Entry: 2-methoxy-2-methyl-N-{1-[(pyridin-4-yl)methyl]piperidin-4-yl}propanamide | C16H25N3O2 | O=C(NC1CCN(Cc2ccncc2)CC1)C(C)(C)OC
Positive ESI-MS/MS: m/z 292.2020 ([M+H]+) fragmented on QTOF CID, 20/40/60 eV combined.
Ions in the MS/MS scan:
high (>30%): 175.1234; 292.2026
mid (5-30%): 73.0655; 80.0501; 92.0500; 147.0921; 173.1077; 202.1344; 232.1813
low (<5%): 96.0814; 106.0657; 121.0766; 192.1502; 260.1762
CCS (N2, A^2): 171.7
